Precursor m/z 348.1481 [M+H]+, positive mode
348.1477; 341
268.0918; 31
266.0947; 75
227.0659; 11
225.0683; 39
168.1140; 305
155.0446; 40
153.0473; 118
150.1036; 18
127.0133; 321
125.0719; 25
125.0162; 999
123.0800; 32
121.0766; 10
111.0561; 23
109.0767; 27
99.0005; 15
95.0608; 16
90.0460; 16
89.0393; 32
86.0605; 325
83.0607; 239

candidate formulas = C18H22ClN3O2 (+2.2 ppm), C11H25NO11 (-5.6 ppm), C13H19F6N3O (-6.9 ppm); 66 CHNOPSFCl formulas within 10 ppm
formula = C18H22ClN3O2
precursor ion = C18H23ClN3O2+
fragments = 168.1140 C8H14N3O+; 125.0162 C7H6Cl+; 86.0605 C4H8NO+
smiles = CC(Cc1cccc(Cl)c1)C(=O)N1CCOC(c2cnn(C)c2)C1
instrument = Bruker timsTOF Pro 2
collision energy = stepped 20/40/60 eV
ccs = 177.2
